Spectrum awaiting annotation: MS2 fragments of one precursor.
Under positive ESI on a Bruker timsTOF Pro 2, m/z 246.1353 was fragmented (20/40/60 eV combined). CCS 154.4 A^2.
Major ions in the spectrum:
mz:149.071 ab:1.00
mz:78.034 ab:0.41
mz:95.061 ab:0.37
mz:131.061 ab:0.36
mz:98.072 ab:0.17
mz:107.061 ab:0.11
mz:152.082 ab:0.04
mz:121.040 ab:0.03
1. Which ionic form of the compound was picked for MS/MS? [M+H]+
2. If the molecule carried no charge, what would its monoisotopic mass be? 245.1277
3. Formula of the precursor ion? C12H16N5O+
4. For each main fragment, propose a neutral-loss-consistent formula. 152.082 C7H10N3O+, 149.071 C8H9N2O+, 131.061 C8H7N2+, 121.040 C6H5N2O+, 107.061 C6H7N2+, 98.072 C4H8N3+, 95.061 C5H7N2+, 78.034 C5H4N+
5. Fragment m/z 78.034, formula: C5H4N+
6. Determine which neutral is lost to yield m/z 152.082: C5H6N2
7. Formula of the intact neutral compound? C12H15N5O
8. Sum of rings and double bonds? 8
9. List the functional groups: amide, pyridine
10. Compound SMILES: n1c(C)nn(CCC(=O)Nc2ccccn2)c1C
11. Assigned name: 3-(3,5-dimethyl-1H-1,2,4-triazol-1-yl)-N-(pyridin-2-yl)propanamide
